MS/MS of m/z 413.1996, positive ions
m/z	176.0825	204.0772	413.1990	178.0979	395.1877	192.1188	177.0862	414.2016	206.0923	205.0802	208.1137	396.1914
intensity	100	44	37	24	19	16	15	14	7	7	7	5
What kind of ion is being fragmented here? [M+H]+. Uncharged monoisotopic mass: 412.1911. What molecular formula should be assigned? C22H25FN4O3. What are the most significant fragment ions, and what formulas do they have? 395.1877 C22H24FN4O2+; 206.0923 C10H12N3O2+; 204.0772 C10H10N3O2+; 192.1188 C12H15FN+; 178.0979 C9H12N3O+. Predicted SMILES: Cc1nc2cc(=O)[nH]n2c(C)c1CC(=O)N1CCC(O)(Cc2ccc(F)cc2)CC1. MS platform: Bruker timsTOF Pro 2. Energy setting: 40 eV. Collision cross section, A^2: 205.0.
